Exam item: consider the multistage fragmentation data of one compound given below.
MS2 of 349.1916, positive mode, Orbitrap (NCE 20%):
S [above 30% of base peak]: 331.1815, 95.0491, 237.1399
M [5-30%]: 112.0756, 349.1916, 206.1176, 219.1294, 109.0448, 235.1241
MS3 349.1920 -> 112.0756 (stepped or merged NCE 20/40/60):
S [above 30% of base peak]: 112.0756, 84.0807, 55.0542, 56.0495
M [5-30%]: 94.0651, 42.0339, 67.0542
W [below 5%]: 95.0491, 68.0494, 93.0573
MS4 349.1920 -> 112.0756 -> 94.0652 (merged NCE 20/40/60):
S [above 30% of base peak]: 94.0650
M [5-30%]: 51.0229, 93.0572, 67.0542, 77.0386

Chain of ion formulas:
C19H26FN2O3+ -(C13H16FNO2)-> C6H10NO+ -(H2O)-> C6H8N+
Ionization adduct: [M+H]+
Composition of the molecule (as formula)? C19H25FN2O3
Molecular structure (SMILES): O=C(NCc1ccc(F)cc1)C1CCN(C(=O)C2(O)CCCC2)CC1
Substance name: N-[(4-fluorophenyl)methyl]-1-(1-hydroxycyclopentanecarbonyl)piperidine-4-carboxamide
